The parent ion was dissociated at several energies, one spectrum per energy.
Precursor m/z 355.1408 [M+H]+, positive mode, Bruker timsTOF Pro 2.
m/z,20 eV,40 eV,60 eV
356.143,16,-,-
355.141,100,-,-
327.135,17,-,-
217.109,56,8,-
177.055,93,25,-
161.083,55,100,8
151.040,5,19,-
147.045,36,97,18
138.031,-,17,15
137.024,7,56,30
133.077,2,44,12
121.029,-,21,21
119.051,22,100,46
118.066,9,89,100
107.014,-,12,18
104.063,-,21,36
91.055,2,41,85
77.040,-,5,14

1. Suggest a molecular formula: C18H18N4O4
2. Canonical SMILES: c1cc(-c2nnn(CC(O)COc3ccc4c(c3)OCO4)n2)ccc1C
